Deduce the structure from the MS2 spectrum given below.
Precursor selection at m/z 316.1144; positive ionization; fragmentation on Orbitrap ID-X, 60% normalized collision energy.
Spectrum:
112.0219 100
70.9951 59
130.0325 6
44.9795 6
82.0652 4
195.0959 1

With [M+H]+ as the ion type, we get M = 316.1144 - 1.0073 = 315.1071.
Against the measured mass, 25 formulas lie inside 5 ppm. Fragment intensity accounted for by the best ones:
C11H23FNO4PS +0.6 ppm, 100%
C13H21N3O2S2 -1.3 ppm, 100%
C10H19F2N3O4S +2.2 ppm, 100%
C15H22ClNO2S +3.6 ppm, 100%
C14H22NO3PS +4.2 ppm, 100%
Tied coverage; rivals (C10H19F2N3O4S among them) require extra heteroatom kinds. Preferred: C13H21N3O2S2, -1.3 ppm, RDBE 5.
Fragments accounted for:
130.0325 C5H8NOS+, loss of C8H14N2OS
112.0219 C5H6NS+, loss of C8H16N2O2S
82.0652 C5H8N+, loss of C8H14N2O2S2
44.9795 CHS+, loss of C12H21N3O2S
Structural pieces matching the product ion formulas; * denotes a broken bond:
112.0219 *Cc1csc(C)n1
82.0652 *C1CCN(*)CC1
The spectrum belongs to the C13H21N3O2S2 compound Cc1nc(CN2CCC(NS(=O)(=O)C3CC3)CC2)cs1.
